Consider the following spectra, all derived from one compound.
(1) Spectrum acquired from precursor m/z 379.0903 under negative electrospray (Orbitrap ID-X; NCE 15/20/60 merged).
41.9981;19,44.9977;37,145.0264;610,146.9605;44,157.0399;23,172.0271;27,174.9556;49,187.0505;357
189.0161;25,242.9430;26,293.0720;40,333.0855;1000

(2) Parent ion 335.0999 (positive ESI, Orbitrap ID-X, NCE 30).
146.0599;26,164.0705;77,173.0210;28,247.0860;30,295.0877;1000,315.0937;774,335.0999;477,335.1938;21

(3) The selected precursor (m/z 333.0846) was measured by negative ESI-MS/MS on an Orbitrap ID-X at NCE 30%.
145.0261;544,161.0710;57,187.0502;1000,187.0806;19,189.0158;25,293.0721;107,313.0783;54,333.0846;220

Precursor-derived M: 334.0921 from 379.0903 as [M+HCOO]-, 334.0926 from 335.0999 as [M+H]+, 334.0919 from 333.0846 as [M-H]-.
{"formula": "C17H13F3N2O2", "fragments": "from the [M-H]- precursor, 313.0783 C17H11F2N2O2-, 293.0721 C17H10FN2O2-, 187.0502 C10H7N2O2-, 161.0710 C9H9N2O-, 145.0261 C7H4F3-", "smiles": "CN1C(=O)Cc2cc(NC(=O)c3ccccc3C(F)(F)F)ccc21"}
